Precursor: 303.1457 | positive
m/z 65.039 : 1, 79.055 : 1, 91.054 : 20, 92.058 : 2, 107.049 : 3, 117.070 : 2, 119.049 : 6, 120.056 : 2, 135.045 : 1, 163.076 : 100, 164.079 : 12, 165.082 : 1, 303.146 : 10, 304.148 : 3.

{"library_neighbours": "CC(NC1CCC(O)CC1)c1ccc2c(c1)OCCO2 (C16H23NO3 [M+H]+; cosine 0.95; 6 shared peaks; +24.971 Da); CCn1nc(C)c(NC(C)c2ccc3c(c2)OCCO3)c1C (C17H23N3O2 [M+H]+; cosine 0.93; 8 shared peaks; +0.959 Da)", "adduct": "[M+H]+", "neutral_mass": "302.1379", "formula": "C15H18N4O3", "fragments": "163.076 C10H11O2+; 119.049 C8H7O+; 107.049 C7H7O+; 91.054 C7H7+", "rdbe": "9", "smiles": "CC(NC(=O)CCn1cncn1)c1ccc2c(c1)OCCO2", "instrument": "Bruker timsTOF Pro 2", "collision_energy": "20/40/60 eV combined", "ccs": "164.2"}
